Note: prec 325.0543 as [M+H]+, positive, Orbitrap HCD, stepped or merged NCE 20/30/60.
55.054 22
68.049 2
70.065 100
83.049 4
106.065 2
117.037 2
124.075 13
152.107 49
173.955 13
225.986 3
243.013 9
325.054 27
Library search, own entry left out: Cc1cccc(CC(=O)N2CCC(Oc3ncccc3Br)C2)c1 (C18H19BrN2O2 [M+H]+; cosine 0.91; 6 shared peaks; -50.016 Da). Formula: C14H17BrN2O2. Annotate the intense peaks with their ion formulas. 243.013 C9H12BrN2O+, 173.955 C5H5BrNO+, 152.107 C9H14NO+, 124.075 C7H10NO+, 83.049 C5H7O+, 70.065 C4H8N+, 55.054 C4H7+. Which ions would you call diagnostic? 70.065 = pyrrolinium (proline/pyrrolidine immonium). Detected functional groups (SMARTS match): amide, pyridine, pyrrolidine, aryl bromide. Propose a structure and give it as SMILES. O=C(C1CCC1)N1CCC(Oc2ccc(Br)cn2)C1.
